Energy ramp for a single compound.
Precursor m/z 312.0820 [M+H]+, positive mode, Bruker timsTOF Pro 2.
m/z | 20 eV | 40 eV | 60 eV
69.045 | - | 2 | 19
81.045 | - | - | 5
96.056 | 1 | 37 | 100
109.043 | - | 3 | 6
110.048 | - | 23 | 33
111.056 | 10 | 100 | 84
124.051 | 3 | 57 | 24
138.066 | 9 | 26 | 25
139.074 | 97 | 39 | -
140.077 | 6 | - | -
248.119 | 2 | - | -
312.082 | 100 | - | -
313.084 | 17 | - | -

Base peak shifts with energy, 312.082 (C13H15FN3O3S+) first, then 96.056 (C4H6N3+) at the top of the ramp.
Question: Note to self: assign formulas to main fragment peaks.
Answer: 138.066 C6H8N3O+, 124.051 C5H6N3O+, 111.056 C5H7N2O+, 110.048 C5H6N2O+, 96.056 C4H6N3+, 69.045 C3H5N2+
Question: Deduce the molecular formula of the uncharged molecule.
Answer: C13H14FN3O3S
Question: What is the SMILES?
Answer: COc1cnc(N(C)S(=O)(=O)c2cccc(F)c2C)nc1
